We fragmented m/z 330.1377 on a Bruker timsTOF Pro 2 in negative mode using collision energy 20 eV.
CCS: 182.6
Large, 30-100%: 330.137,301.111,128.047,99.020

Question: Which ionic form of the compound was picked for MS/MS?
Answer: [M-H]-
Question: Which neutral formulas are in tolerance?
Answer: C16H18FN5O2 (+1.6 ppm), C12H26FNO6S (-4.6 ppm), C17H27Cl2NO (-6.0 ppm), C12H27Cl2N3O3 (+6.1 ppm); 44 CHNOPSFCl formulas within 10 ppm
Question: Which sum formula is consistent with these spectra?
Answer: C16H18FN5O2
Question: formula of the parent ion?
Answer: C16H17FN5O2-
Question: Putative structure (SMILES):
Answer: Cc1c(C(C)NC(=O)C2CNC(=O)N2)cnn1-c1ccc(F)cc1
